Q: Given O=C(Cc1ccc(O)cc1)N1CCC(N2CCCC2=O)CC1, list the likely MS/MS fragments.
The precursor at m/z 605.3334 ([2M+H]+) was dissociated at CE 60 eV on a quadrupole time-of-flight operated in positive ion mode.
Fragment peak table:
strong (>30%): 169.1344 303.1715
medium (5-30%): 84.0812 107.0500 152.1075
weak (<5%): 218.1190
